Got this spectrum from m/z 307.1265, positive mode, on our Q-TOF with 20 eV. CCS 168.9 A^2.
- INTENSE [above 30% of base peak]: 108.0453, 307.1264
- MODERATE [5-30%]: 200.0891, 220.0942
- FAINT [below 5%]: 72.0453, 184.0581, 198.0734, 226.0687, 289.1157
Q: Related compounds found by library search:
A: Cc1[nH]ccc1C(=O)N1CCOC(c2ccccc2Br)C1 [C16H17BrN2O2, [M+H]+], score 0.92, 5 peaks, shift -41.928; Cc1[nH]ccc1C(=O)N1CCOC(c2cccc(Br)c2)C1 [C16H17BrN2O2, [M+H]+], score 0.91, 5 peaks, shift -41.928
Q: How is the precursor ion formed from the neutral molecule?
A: [M+H]+
Q: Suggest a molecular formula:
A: C16H16F2N2O2
Q: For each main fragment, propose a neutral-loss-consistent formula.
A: 289.1157 C16H15F2N2O+, 226.0687 C11H10F2NO2+, 200.0891 C10H12F2NO+
Q: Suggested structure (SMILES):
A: Cc1[nH]ccc1C(=O)N1CCOC(c2ccc(F)cc2F)C1
Q: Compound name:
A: 2-(2,4-difluorophenyl)-4-(2-methyl-1H-pyrrole-3-carbonyl)morpholine
